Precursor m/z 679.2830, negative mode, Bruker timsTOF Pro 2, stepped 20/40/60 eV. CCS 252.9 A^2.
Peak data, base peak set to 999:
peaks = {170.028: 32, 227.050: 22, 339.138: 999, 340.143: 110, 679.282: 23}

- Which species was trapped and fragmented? [2M-H]-
- So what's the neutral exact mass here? 340.1457
- Give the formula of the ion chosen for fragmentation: C32H47N4O8S2-
- Which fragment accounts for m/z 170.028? C7H8NO2S-
- Chemical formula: C16H24N2O4S
- Total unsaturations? 6
- Compound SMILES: Cc1c(C(=O)NCC2(O)CCCCCC2)cccc1S(N)(=O)=O
